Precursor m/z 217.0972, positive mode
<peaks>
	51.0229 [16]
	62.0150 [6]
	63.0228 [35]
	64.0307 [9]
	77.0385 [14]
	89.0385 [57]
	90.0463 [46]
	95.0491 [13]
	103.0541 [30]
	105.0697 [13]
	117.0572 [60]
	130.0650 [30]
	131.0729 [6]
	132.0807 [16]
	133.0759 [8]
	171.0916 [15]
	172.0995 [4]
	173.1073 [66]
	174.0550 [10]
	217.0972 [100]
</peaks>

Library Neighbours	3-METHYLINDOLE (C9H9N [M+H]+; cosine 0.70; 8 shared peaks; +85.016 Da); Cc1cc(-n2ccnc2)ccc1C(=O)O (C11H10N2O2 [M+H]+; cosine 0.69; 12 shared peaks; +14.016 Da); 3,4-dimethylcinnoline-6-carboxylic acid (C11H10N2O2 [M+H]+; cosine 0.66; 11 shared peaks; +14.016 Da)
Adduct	[M+H]+
Neutral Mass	216.0899
Formula	C12H12N2O2
Fragments	173.1073 C11H13N2+; 171.0916 C11H11N2+; 89.0385 C7H5+
Diagnostic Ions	77.0385 = phenyl
Groups	carboxylic acid, benzene ring, pyrazole
Smiles	Cc1cc(C)nn1-c1ccc(C(=O)O)cc1
Name	4-(3,5-dimethyl-1H-pyrazol-1-yl)benzoic acid
Instrument	Orbitrap ID-X, MSn scans merged into one pseudo-MS2
Collision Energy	merged NCE 20/40/45/60
